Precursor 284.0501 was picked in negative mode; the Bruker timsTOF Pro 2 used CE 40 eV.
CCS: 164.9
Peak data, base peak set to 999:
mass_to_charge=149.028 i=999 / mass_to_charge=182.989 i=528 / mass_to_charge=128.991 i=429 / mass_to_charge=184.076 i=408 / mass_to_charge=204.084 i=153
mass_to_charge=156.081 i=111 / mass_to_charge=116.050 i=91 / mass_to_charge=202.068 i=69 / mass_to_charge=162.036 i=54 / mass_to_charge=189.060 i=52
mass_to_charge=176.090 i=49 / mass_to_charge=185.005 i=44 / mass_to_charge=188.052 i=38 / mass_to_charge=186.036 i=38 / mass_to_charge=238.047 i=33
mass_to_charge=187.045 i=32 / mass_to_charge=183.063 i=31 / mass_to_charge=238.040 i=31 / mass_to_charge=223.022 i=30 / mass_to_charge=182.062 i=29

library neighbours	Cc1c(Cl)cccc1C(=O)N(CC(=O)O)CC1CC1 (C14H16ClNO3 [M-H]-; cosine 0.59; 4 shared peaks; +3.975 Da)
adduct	[M-H]-
formula	C13H13ClFNO3
fragments	204.084 C12H11FNO-; 202.068 C12H9FNO-; 189.060 C11H8FNO-; 184.076 C12H10NO-; 182.989 C8H3ClFNO-; 162.036 C9H5FNO-; 149.028 C8H4FNO-; 128.991 C6H3ClF-
rdbe	7
smiles	c1cc(C(=O)N(CC(=O)O)CC2CC2)cc(Cl)c1F
